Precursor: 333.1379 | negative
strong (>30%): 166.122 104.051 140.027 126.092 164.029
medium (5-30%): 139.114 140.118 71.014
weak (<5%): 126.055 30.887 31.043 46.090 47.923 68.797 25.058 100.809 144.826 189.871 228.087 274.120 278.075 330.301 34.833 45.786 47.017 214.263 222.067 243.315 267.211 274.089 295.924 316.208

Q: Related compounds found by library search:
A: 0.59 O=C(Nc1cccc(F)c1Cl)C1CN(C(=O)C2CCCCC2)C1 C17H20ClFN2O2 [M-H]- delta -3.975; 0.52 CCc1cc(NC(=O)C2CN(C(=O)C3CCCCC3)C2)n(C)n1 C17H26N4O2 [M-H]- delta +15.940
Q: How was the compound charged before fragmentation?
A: [M-H]-
Q: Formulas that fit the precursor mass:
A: C9H25ClFN6O2P (+0.8 ppm), C11H23ClN8S (-0.9 ppm), C18H23ClN2O2 (+1.1 ppm), C19H18N4O2 (+6.6 ppm), C9H16F2N10O2 (+7.8 ppm); 54 CHNOPSFCl formulas within 10 ppm
Q: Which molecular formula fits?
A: C18H23ClN2O2
Q: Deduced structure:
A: C1CCCC(C(=O)N2CC(C(=O)Nc3cc(C)ccc3Cl)C2)C1
Q: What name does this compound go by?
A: N-(2-chloro-5-methylphenyl)-1-cyclohexanecarbonylazetidine-3-carboxamide
Q: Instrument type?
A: Bruker timsTOF Pro 2
Q: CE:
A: 60 eV
Q: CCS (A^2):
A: 190.3
